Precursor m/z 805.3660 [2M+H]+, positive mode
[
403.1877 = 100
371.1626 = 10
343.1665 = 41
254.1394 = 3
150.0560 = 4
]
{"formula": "C21H26N2O6", "fragments": "403.1877 C21H27N2O6+; 343.1665 C19H23N2O4+; 150.0560 C8H8NO2+", "rdbe": "10", "groups": "ester, amide, lactam, methoxy, benzene ring", "smiles": "COC(=O)C1(NC(=O)C2CC(=O)N(c3ccc4c(c3)OCO4)C2)CCC(C)CC1", "instrument": "Bruker timsTOF Pro 2", "collision_energy": "40 eV", "ccs": "281.2"}
